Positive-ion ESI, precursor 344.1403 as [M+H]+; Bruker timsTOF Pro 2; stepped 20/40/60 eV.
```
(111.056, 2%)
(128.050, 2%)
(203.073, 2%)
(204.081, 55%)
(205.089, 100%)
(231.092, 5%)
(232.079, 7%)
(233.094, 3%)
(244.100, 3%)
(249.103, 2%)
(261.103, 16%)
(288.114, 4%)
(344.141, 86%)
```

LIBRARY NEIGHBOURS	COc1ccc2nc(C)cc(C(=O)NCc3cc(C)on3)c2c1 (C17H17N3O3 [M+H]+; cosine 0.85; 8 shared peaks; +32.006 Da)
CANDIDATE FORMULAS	C15H23Cl2N5 (-0.1 ppm), C10H22FN5O5S (+1.3 ppm), C21H17N3O2 (+2.8 ppm); 61 CHNOPSFCl formulas within 10 ppm
FORMULA	C21H17N3O2
PRECURSOR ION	C21H18N3O2+
GROUPS	amide, benzene ring, pyridine
NAME	N-[(5-methyl-1,2-oxazol-3-yl)methyl]-2-phenylquinoline-4-carboxamide
SMILES	Cc1cc(CNC(=O)c2cc(-c3ccccc3)nc3ccccc23)no1
